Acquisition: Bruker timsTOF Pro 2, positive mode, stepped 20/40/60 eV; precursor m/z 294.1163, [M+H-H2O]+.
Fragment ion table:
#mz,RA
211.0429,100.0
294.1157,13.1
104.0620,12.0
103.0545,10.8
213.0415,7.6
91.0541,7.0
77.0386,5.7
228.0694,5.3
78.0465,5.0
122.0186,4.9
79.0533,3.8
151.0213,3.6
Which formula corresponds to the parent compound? C15H21NO4S
Substructure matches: amide, alcohol, benzene ring
What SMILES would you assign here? CCc1ccc(C(=O)NC2CC(C)(O)C2)cc1S(C)(=O)=O
